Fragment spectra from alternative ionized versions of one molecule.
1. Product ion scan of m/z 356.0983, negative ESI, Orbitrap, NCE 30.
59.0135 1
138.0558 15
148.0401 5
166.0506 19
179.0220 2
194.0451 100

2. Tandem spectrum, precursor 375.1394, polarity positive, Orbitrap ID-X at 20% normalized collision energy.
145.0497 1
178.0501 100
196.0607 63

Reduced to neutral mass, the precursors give 357.1056 from 356.0983 as [M-H]-, 357.1056 from 375.1394 as [M+NH4]+.
1. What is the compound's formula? C15H19NO9
2. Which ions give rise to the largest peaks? from the [M+NH4]+ precursor, 196.0607 C9H10NO4+, 178.0501 C9H8NO3+
3. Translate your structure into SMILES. COc1ccc2c(c1)OC(OC1OC(CO)C(O)C(O)C1O)C(=O)N2
4. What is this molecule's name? (2S,3R,4S,5S,6R)-2-[[(2R)-3-hydroxy-7-methoxy-2H-1,4-benzoxazin-2-yl]oxy]-6-(hydroxymethyl)oxane-3,4,5-triol
